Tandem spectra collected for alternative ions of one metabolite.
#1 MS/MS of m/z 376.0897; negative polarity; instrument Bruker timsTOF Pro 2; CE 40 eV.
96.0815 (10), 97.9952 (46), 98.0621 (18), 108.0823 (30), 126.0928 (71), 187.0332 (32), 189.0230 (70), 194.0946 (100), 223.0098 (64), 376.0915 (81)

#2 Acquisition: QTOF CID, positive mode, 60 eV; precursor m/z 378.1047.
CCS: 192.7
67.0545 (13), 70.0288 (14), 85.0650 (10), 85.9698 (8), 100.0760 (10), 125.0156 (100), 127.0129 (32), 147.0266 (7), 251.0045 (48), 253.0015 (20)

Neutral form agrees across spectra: 377.0970 from 376.0897 as [M-H]-, 377.0974 from 378.1047 as [M+H]+.
{"formula": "C18H20ClN3O2S", "fragments": "from the [M+H]+ precursor, 251.0045 C11H8ClN2OS+, 125.0156 C7H6Cl+, 85.0650 C5H9O+, 70.0288 C3H4NO+, 67.0545 C5H7+", "name": "N-{5-[(2-chlorophenyl)methyl]-1,3-thiazol-2-yl}-5-oxa-8-azaspiro[3.5]nonane-8-carboxamide", "smiles": "N1(C(=O)Nc2ncc(Cc3ccccc3Cl)s2)CCOC2(CCC2)C1"}
